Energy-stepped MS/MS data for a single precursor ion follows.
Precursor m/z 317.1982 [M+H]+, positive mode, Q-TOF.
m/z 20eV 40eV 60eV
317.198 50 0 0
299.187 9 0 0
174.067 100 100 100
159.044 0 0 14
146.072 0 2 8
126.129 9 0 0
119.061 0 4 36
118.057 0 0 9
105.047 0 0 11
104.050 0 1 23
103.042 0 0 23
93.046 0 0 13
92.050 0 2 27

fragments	174.067 C9H8N3O+; 104.050 C7H6N+; 103.042 C7H5N+; 93.046 C5H5N2+; 92.050 C6H6N+
formula	C17H24N4O2
smiles	Cn1ncc(C(=O)N2CCC(O)CC(C)(C)C2)c1-n1cccc1
